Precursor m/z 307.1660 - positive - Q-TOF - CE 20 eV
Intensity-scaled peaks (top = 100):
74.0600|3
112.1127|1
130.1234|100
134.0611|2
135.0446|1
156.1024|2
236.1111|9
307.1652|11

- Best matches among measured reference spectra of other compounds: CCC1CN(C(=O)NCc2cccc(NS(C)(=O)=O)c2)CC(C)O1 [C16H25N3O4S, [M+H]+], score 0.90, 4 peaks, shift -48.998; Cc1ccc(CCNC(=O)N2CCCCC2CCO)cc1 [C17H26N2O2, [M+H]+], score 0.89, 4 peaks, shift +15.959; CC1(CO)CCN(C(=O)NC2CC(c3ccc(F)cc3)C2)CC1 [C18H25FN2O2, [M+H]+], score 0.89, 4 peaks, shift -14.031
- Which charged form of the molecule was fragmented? [M+H]+
- Which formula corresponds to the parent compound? C16H22N2O4
- MS2 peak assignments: 130.1234 C7H16NO+, 74.0600 C3H8NO+
- Ring/double-bond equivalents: 7
- Predicted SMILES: CCCC1CN(C(=O)NCc2ccc(C(=O)O)cc2)CCO1
